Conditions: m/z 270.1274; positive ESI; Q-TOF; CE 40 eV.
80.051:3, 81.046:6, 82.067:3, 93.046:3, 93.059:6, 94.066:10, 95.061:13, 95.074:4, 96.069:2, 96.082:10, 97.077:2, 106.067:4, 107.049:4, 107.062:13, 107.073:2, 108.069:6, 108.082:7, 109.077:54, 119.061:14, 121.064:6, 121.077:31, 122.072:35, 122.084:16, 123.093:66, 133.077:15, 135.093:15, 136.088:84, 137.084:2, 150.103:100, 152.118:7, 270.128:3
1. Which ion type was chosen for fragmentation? [M+H]+
2. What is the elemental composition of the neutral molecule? C12H19N3O2S
3. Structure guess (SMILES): C=CCCS(=O)(=O)N1CCCc2c(cnn2C)C1
